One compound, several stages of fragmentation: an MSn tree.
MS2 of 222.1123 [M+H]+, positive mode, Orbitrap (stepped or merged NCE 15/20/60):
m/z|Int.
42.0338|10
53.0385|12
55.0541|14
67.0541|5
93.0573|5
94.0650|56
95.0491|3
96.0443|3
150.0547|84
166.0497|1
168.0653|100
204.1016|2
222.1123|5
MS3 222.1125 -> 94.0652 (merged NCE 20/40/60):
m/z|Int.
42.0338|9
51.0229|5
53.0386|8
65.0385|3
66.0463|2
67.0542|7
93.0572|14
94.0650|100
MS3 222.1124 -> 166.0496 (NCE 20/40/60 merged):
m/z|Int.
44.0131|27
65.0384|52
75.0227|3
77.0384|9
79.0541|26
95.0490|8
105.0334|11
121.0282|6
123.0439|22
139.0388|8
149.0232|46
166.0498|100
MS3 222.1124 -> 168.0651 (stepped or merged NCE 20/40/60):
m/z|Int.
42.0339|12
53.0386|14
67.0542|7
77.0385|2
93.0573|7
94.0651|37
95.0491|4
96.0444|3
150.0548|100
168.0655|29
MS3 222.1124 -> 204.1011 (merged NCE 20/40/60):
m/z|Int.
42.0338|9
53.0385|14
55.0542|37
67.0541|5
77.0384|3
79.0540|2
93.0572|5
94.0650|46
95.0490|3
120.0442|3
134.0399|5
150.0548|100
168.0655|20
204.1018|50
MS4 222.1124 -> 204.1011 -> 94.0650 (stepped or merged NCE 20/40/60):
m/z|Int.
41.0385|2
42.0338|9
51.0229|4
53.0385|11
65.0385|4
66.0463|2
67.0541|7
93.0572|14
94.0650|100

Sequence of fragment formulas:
C12H16NO3+ -(C6H8O3)-> C6H8N+
C12H16NO3+ -(C4H8)-> C8H8NO3+
C12H16NO3+ -(C4H6)-> C8H10NO3+
C12H16NO3+ -(H2O)-> C12H14NO2+ -(C6H6O2)-> C6H8N+
1. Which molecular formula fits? C12H15NO3
2. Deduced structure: Cc1cc(C)c(C(=O)O)c(OC2CCC2)n1
3. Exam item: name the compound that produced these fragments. 2-cyclobutoxy-4,6-dimethylpyridine-3-carboxylic acid
